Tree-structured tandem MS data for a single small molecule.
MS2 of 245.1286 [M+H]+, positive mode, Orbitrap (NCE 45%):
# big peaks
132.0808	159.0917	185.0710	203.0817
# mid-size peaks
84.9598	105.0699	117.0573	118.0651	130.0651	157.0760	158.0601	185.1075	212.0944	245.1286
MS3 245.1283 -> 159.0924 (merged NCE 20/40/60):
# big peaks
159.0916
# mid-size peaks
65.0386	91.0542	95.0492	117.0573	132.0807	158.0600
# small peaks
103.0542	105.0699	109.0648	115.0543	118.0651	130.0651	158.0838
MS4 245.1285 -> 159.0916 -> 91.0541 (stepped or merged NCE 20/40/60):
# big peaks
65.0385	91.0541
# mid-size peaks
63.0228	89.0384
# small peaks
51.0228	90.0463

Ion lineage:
C14H17N2O2+ -(C4H6O2)-> C10H11N2+ -(C3H4N2)-> C7H7+
{"formula": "C14H16N2O2", "smiles": "Cc1ccc(-n2ncc(C(=O)O)c2C(C)C)cc1"}
